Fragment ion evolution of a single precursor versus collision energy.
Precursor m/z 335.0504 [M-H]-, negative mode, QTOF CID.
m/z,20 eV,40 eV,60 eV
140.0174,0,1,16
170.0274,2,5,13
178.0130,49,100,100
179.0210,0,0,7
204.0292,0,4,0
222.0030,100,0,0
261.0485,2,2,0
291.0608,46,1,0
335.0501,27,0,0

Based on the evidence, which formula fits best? C15H13FN2O4S
Give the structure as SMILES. O=C(O)C1COCCN1C(=O)c1csc(-c2ccc(F)cc2)n1
